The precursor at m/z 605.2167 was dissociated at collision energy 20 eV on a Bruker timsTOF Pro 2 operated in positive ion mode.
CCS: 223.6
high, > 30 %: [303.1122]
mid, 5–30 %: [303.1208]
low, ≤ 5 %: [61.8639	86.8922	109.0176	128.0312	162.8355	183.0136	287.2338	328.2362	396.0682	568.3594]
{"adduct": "[2M+H]+", "formula": "C11H18N4O4S", "precursor_ion": "C22H37N8O8S2+", "fragments": "303.1122 C11H19N4O4S+", "rdbe": "5", "groups": "carboxylic acid; sulfonamide; piperidine", "smiles": "O=C(O)CCCS(=O)(=O)N1CCCC(n2ccnn2)C1"}
